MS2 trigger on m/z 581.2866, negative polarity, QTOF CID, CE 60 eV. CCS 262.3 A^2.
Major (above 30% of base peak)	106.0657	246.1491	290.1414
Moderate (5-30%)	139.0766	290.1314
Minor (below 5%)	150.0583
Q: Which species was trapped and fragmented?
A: [2M-H]-
Q: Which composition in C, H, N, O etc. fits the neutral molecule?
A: C16H21NO4
Q: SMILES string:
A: C1(C)OC(C)C(C(=O)Nc2ccc(C(=O)O)c(C)c2)C1C
